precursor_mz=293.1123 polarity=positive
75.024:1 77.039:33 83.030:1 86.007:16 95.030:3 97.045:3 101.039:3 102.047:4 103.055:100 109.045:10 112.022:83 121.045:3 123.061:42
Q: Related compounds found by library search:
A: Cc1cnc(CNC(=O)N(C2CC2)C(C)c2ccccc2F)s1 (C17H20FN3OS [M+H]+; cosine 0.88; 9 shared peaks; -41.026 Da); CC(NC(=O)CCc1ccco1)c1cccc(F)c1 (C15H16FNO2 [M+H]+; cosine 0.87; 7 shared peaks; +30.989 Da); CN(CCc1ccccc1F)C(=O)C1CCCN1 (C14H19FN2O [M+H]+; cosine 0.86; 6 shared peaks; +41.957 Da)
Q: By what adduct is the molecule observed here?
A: [M+H]+
Q: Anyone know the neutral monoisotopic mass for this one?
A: 292.1046
Q: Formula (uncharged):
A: C15H17FN2OS
Q: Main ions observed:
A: 123.061 C8H8F+; 112.022 C5H6NS+; 109.045 C7H6F+; 103.055 C8H7+; 102.047 C8H6+
Q: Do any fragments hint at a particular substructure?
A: 109.045 = fluorobenzyl
Q: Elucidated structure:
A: CC(CC(=O)NC(C)c1nccs1)c1ccc(F)cc1
Q: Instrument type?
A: Bruker timsTOF Pro 2
Q: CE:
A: 60 eV
Q: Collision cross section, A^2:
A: 160.4
